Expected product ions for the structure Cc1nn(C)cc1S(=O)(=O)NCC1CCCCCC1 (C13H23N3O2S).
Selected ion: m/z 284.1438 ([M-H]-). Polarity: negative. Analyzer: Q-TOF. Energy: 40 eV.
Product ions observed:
64.9699:37[HO2S-] 95.0622:999[C5H7N2-] 120.0123:30[C3H6NO2S-] 159.0242:511 174.0345:176[C5H8N3O2S-] 284.1437:275[C13H22N3O2S-]
